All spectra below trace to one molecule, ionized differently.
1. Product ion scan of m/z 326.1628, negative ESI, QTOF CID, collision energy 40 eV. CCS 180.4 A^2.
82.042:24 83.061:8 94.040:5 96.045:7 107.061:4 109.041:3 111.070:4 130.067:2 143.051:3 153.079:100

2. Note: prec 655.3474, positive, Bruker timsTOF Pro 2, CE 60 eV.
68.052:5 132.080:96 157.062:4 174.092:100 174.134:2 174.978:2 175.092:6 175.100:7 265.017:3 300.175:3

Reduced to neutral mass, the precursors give 327.1701 from 326.1628 as [M-H]-; 327.1701 from 655.3474 as [2M+H]+.
- Predicted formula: C17H21N5O2
- Peak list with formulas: from the [2M+H]+ precursor, 174.092 C11H12NO+; 132.080 C9H10N+
- Best-matching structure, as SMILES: CC(=O)N1CCc2ccccc2C1CC(=O)NCc1cnnn1C
